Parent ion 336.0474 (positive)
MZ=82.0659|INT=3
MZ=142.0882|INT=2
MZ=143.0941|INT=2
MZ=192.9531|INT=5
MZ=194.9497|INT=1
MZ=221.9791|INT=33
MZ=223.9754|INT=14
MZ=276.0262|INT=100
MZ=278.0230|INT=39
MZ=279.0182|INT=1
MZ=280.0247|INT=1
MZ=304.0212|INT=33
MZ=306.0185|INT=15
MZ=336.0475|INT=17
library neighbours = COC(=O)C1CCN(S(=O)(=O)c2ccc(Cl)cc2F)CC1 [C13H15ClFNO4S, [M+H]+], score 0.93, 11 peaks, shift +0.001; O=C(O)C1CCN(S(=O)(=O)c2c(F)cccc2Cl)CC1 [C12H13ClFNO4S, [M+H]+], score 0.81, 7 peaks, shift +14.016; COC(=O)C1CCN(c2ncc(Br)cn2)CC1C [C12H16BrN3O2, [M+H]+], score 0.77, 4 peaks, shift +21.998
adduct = [M+H]+
neutral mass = 335.0394
formula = C13H15ClFNO4S
fragments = 304.0212 C12H12ClFNO3S+; 276.0262 C11H12ClFNO2S+; 221.9791 C7H6ClFNO2S+; 192.9531 C6H3ClFO2S+
name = methyl 1-(3-chloro-4-fluorobenzenesulfonyl)piperidine-4-carboxylate
smiles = COC(=O)C1CCN(S(=O)(=O)c2ccc(F)c(Cl)c2)CC1
instrument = Bruker timsTOF Pro 2
collision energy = 20 eV
ccs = 166.6
